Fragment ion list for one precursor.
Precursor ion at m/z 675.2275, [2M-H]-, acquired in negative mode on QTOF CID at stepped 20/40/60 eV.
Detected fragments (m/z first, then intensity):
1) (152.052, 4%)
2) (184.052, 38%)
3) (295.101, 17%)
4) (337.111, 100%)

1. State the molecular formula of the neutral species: C18H15FN4O2
2. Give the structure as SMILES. CC(=O)Nc1ccc(F)c(C(=O)Nc2cccc(-c3ncc[nH]3)c2)c1
